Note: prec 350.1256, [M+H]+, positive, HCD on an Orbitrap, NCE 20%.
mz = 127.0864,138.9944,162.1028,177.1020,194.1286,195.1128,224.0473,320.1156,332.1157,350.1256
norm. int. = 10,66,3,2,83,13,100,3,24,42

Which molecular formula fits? C17H20ClN3O3. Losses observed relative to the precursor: H2O (water) to 332.1157. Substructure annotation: amide; methoxy; benzene ring; pyrazole; aryl chloride. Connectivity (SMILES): COCCn1cc(C2OCCC2NC(=O)c2ccc(Cl)cc2)cn1.
